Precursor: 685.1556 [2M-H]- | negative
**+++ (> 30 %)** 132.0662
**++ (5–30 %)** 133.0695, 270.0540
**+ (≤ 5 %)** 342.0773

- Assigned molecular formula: C15H18ClNO6
- Structure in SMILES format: C(COC)N(CC(=O)O)C(=O)Cc1cc(Cl)c2c(c1)OCCO2
- MS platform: Bruker timsTOF Pro 2
- Which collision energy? 60 eV
- Collision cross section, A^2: 239.4
